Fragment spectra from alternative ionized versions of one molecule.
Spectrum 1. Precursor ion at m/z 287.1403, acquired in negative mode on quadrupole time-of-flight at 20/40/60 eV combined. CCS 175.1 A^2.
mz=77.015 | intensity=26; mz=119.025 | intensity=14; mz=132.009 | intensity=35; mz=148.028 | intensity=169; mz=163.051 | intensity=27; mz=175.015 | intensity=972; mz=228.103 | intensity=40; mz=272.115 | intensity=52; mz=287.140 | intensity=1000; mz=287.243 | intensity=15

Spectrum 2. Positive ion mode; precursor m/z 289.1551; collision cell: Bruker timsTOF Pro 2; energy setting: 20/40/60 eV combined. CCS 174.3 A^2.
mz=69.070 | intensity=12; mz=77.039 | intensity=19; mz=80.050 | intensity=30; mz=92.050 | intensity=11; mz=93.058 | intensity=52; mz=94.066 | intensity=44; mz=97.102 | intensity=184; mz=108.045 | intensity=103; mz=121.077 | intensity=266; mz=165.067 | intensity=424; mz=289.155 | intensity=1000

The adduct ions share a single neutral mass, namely 288.1476 from 287.1403 as [M-H]-; 288.1478 from 289.1551 as [M+H]+.
FORMULA	C16H20N2O3
FRAGMENTS	from the [M+H]+ precursor, 165.067 C8H9N2O2+, 121.077 C7H9N2+, 108.045 C6H6NO+, 97.102 C7H13+, 93.058 C6H7N+
SMILES	C1CCCC(C(=O)Nc2ccc3c(c2)oc(=O)n3C)CC1
